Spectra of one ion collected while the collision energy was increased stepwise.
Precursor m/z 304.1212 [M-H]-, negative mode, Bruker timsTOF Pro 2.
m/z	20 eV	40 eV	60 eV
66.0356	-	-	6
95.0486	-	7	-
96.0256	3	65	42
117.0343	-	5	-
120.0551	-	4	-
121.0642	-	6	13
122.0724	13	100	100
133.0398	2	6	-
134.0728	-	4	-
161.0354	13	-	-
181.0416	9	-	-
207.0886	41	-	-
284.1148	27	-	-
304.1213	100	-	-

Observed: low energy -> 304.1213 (C14H15FN5O2-) base peak; high energy -> 122.0724 (C6H8N3-) base peak.
Question: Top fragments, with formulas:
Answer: 284.1148 C14H14N5O2-; 207.0886 C9H11N4O2-; 161.0354 C8H5N2O2-; 122.0724 C6H8N3-; 96.0256 C5H3FN-
Question: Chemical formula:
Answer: C14H16FN5O2
Question: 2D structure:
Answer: Cc1n[nH]c(C2CCC(CNC(=O)c3ccncc3F)O2)n1
